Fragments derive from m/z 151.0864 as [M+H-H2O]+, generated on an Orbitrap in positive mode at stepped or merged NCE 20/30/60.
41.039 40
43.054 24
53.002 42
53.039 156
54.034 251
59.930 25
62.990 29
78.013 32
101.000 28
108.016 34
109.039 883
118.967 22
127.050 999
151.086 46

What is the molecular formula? C8H12N2O2
Annotate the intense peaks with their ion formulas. 109.039 C5H5N2O+, 41.039 C3H5+
Write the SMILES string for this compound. Cc1cc(C(=O)O)nn1C(C)C
